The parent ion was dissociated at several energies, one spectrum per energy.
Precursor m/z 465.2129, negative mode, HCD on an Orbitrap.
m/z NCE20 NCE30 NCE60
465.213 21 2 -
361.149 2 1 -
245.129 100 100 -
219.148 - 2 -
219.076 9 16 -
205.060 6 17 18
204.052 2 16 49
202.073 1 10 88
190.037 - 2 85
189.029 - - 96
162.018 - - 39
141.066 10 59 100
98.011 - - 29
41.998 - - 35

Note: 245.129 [C14H17N2O2-] is the top peak at low CE, replaced by 141.066 [C6H9N2O2-] once the energy is high.
Adduct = [M-H]-
Formula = C25H30N4O5
Class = Amino acids, peptides, and analogues
Smiles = COc1cc2ncn(CC(=O)NC(C(=O)NCCc3ccccc3)C(C)C)c(=O)c2cc1OC
